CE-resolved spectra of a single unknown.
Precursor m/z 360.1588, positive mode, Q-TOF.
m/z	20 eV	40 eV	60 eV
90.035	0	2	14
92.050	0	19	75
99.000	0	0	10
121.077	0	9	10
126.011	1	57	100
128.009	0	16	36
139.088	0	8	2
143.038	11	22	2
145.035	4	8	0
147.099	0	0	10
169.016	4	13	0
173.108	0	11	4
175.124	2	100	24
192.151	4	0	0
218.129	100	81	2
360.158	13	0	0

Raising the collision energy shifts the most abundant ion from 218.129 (C12H16N3O+) to 126.011 (C6H5ClN+).
adduct	[M+H]+
fragments	218.129 C12H16N3O+; 175.124 C11H15N2+; 169.016 C7H6ClN2O+; 143.038 C6H8ClN2+; 126.011 C6H5ClN+; 121.077 C7H9N2+; 92.050 C6H6N+; 90.035 C6H4N+
formula	C18H22ClN5O
smiles	O=C(NCc1ccc(Cl)cn1)NC1CCN(Cc2ccncc2)CC1
name	3-[(5-chloropyridin-2-yl)methyl]-1-{1-[(pyridin-4-yl)methyl]piperidin-4-yl}urea
